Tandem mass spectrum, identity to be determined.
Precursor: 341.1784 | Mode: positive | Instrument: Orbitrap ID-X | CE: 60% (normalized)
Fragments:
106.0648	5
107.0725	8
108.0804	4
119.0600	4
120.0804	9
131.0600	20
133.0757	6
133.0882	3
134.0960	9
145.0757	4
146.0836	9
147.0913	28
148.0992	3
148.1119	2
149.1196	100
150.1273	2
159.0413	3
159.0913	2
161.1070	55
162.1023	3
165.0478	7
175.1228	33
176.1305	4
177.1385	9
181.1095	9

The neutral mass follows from [M+H]+ as 341.1784 - 1.0073 = 340.1711 Da.
Mass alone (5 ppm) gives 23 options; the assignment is C19H24N4S, error -3.1 ppm, RDBE 10.
Diagnostic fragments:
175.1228 C11H15N2+, loss of C8H10N2S
161.1070 C10H13N2+, loss of C9H12N2S
149.1196 C10H15N+, loss of C9H10N3S
147.0913 C9H11N2+, loss of C10H14N2S
146.0836 C9H10N2+, loss of C10H15N2S
134.0960 C9H12N+, loss of C10H13N3S
120.0804 C8H10N+, loss of C11H15N3S
Explained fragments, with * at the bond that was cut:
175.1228 *N=Cc1ccc(N(CC)CC)cc1
149.1196 *c1ccc(N(CC)CC)cc1
The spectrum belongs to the C19H24N4S compound CCN(CC)c1ccc(C=NNC(=S)Nc2cccc(C)c2)cc1.
